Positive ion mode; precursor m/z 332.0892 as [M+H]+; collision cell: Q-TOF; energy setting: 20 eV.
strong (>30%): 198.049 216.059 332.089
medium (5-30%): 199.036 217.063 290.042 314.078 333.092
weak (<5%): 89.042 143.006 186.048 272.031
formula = C15H19ClFNO2S
smiles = CC(C)SCC(=O)NC1CCOC1c1ccc(Cl)c(F)c1
name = rac-N-[(2R,3S)-2-(4-chloro-3-fluorophenyl)oxolan-3-yl]-2-(propan-2-ylsulfanyl)acetamide
